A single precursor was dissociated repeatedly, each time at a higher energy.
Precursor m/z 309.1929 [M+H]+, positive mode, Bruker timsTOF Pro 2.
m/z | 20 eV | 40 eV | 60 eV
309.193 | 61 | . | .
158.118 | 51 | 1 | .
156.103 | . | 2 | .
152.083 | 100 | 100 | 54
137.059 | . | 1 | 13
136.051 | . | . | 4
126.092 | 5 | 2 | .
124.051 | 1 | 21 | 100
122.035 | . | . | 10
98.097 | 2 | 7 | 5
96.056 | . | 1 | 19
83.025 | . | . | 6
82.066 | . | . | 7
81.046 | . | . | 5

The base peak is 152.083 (C7H10N3O+) when the collision energy is low and 124.051 (C5H6N3O+) when it is high.
fragments	158.118 C8H16NO2+; 152.083 C7H10N3O+; 137.059 C8H9O2+; 124.051 C5H6N3O+; 96.056 C4H6N3+
formula	C15H24N4O3
smiles	CCc1cc(NC(=O)N2CC(C)C(C)(C(=O)OC)C2)n(C)n1
